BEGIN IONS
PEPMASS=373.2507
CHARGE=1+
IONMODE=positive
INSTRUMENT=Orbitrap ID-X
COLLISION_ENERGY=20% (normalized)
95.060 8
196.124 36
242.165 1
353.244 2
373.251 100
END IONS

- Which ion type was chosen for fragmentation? [M+H]+
- So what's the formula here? C20H29FN6
- Assigned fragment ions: 196.124 C10H15FN3+; 95.060 C5H7N2+
- Annotated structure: Cc1nc2c(c(N(C)CC3CC(F)CN3Cc3nccn3C)n1)CCCC2
